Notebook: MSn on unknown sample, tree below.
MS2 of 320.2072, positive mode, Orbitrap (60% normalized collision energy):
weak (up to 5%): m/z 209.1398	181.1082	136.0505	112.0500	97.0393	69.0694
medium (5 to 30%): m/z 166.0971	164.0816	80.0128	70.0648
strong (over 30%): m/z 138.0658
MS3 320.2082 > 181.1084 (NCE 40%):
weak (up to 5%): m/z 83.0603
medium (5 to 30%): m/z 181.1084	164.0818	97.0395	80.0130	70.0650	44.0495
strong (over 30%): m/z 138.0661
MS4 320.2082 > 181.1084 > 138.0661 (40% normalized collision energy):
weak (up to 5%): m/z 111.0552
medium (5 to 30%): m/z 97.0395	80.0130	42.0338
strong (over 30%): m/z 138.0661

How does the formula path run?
C16H26N5O2+ -(C8H13NO)-> C8H13N4O+ -(C2H5N)-> C6H8N3O+
{"adduct": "[M+H]+", "formula": "C16H25N5O2", "smiles": "CCOc1ccc(N2CCN(C(=O)NC3CCCC3)CC2)nn1"}
